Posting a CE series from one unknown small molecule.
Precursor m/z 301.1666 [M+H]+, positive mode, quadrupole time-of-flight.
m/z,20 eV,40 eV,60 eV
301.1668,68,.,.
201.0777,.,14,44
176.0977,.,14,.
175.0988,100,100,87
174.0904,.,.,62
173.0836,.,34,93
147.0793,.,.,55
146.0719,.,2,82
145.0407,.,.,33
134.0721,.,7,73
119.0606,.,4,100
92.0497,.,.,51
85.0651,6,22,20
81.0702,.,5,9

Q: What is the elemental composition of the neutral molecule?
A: C16H20N4O2
Q: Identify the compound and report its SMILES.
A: Cn1cnc(-c2ccc(NC(=O)CC3CCCCO3)cc2)n1
